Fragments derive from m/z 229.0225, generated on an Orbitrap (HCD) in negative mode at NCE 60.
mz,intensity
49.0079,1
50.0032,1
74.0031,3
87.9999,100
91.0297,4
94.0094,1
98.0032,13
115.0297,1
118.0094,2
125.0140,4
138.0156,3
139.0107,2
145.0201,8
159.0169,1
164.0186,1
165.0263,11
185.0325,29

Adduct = [M-H]-
Formula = C9H5F3N2O2
Smiles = O=C(O)c1ccc2nc(C(F)(F)F)cn2c1
